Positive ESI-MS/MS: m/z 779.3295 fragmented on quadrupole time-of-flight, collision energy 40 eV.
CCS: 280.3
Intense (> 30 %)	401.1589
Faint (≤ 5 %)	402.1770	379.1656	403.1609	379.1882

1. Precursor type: [2M+Na]+
2. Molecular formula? C21H22N4O3
3. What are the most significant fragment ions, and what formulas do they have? 401.1589 C21H22N4NaO3+
